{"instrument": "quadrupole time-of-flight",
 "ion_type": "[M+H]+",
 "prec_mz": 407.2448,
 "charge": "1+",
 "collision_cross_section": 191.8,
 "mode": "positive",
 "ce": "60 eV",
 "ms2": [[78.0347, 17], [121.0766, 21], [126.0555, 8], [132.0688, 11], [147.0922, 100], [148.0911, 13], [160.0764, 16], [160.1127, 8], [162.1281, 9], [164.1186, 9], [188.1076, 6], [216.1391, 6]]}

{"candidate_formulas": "C24H30N4O2 (+1.6 ppm), C19H36FN2O4P (-5.3 ppm), C16H31FN6O5 (+8.7 ppm); 55 CHNOPSFCl formulas within 10 ppm", "formula": "C24H30N4O2", "precursor_ion": "C24H31N4O2+", "rdbe": "12", "smiles": "Cc1cc(C)c2c(c1)N(C(=O)CCC(=O)N1CCN(c3ccccn3)CC1)CCC2"}
